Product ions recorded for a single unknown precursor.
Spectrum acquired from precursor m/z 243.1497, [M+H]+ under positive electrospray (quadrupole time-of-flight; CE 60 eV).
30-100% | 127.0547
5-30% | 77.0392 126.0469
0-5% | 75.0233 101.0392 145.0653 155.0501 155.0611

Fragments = 127.0547 C10H7+, 126.0469 C10H6+, 77.0392 C6H5+
Formula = C15H18N2O
Rdbe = 8
Smiles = CC(CN)N(C)C(=O)c1ccc2ccccc2c1
